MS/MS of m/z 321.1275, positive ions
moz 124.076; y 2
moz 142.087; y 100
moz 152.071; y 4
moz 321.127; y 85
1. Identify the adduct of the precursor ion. [M+H]+
2. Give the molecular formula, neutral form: C16H20N2O3S
3. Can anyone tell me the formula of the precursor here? C16H21N2O3S+
4. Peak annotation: 152.071 C8H10NO2+; 142.087 C7H12NO2+
5. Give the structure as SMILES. O=C(O)C1CCCN(CC(=O)N2CCSc3ccccc32)C1
6. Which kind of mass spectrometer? Bruker timsTOF Pro 2
7. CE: 20 eV
8. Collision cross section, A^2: 174.9
